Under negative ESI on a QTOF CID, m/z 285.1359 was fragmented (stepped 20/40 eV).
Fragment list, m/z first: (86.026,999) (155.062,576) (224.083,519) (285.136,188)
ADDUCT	[M-H]-
NEUTRAL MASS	286.1430
PRECURSOR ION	C15H17N4O2-
FRAGMENTS	224.083 C13H10N3O-, 155.062 C10H7N2-, 86.026 C3H4NO2-
FORMULA	C15H18N4O2
GROUPS	alcohol; urea; benzene ring; pyrimidine
SMILES	C(C)(NC(=O)NCCO)c1ccc(-c2cncnc2)cc1
